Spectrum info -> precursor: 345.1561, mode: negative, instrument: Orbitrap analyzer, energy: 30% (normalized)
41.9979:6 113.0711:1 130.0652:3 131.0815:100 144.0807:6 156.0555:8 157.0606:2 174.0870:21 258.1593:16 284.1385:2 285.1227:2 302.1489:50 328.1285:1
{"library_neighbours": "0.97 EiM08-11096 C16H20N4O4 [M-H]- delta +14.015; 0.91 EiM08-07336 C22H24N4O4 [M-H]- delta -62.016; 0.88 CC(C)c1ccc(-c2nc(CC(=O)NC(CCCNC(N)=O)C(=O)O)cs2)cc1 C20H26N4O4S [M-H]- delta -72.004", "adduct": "[M-H]-", "neutral_mass": "346.1641", "candidate_formulas": "C14H26ClF3N2O2 (-0.3 ppm), C17H22N4O4 (-2.1 ppm), C10H27FN6O2S2 (+3.7 ppm); 29 CHNOPSFCl formulas within 5 ppm", "formula": "C17H22N4O4", "fragments": "302.1489 C16H20N3O3-, 174.0870 C6H12N3O3-, 131.0815 C5H11N2O2-", "groups": "carboxylic acid, amide, urea, benzene ring, indole", "smiles": "Cc1cccc2c1ccn2CC(=O)NC(CCCNC(N)=O)C(=O)O"}
